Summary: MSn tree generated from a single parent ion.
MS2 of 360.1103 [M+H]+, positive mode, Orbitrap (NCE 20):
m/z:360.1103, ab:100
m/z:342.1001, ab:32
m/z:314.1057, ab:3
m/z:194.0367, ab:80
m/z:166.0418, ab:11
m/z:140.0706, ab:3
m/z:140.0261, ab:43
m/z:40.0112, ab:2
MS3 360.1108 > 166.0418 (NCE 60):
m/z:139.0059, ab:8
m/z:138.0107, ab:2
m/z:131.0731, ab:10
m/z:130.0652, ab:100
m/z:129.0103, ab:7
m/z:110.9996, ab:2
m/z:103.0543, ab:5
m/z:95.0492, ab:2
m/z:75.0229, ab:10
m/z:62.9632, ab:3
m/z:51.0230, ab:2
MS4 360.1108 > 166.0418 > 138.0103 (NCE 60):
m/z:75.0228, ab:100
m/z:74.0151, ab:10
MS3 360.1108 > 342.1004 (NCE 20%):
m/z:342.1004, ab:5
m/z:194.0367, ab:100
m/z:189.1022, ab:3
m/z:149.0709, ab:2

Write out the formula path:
C18H19ClN3O3+ -(C9H10N2O3)-> C9H9ClN+ -(C2H4)-> C7H5ClN+
C18H19ClN3O3+ -(H2O)-> C18H17ClN3O2+
FORMULA: C18H18ClN3O3
SMILES: C1(NC(=O)c2onc3c2CCCC3)CCN(c2ccccc2Cl)C1=O
